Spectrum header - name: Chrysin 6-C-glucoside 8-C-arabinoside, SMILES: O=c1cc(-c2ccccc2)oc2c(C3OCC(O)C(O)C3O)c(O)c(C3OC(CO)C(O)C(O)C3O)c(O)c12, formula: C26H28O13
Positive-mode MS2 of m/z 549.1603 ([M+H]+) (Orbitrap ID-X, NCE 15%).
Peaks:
[(363.085 : 0.03) = C21H15O6+ / (381.096 : 0.12) = C21H17O7+ / (393.096 : 0.10) = C22H17O7+ / (399.107 : 0.10) = C21H19O8+ / (405.096 : 0.03) = C23H17O7+ / (411.107 : 0.11) = C22H19O8+ / (423.105 : 0.04) = C23H19O8+ / (429.117 : 0.56) = C22H21O9+ / (435.107 : 0.13) = C24H19O8+ / (441.117 : 0.49) = C23H21O9+ / (453.117 : 0.34) = C24H21O9+ / (465.117 : 0.24) = C25H21O9+ / (477.117 : 0.11) = C26H21O9+ / (483.128 : 0.37) = C25H23O10+ / (495.127 : 0.21) = C26H23O10+ / (513.138 : 0.41) = C26H25O11+ / (531.148 : 1.00) = C26H27O12+ / (549.159 : 0.71) = C26H29O13+]
